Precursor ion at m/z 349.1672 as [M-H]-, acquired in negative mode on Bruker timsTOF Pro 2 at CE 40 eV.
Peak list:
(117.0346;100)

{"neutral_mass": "350.1743", "formula": "C20H22N4O2", "fragments": "117.0346 C8H5O-", "smiles": "Cc1cc(N2CCC(NC(=O)c3cc4ccccc4o3)CC2)nc(C)n1"}
